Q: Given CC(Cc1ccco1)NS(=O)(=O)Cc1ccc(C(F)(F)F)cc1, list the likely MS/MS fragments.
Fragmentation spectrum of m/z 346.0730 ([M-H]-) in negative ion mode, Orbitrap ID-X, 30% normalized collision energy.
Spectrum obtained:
strong (>30%): 105.996 238.014 264.030
medium (5-30%): 64.970 159.042 346.072
weak (<5%): 63.962 78.973 187.030 200.068 202.017 223.004
